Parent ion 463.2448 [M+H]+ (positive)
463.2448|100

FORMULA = C25H30N6O3
PRECURSOR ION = C25H31N6O3+
INSTRUMENT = Orbitrap ID-X
COLLISION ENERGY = 20% (normalized)
